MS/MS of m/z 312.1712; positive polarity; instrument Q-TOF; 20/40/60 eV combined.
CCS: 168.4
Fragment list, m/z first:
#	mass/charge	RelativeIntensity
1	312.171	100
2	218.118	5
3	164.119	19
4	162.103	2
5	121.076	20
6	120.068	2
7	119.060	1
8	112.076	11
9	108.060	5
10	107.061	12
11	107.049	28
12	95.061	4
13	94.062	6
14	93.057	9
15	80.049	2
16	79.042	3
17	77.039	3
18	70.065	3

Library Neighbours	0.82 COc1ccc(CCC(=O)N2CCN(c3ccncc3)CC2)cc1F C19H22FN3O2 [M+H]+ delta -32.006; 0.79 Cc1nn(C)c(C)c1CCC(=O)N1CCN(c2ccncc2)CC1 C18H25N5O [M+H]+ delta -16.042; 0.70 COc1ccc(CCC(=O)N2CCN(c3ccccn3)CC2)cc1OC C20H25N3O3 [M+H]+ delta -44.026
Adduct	[M+H]+
Formula	C18H21N3O2
Fragments	218.118 C13H16NO2+; 164.119 C9H14N3+; 121.076 C7H9N2+; 112.076 C6H10NO+; 107.061 C6H7N2+; 107.049 C7H7O+; 95.061 C5H7N2+; 93.057 C6H7N+
Smiles	O=C(CCc1ccc(O)cc1)N1CCN(c2ccncc2)CC1
